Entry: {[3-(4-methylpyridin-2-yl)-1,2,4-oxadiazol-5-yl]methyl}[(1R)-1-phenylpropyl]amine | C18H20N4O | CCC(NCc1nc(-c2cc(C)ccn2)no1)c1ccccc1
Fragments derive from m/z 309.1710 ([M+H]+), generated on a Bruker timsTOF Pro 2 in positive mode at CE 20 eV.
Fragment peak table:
91.055 / 137; 119.085 / 372; 162.067 / 87; 191.093 / 1000
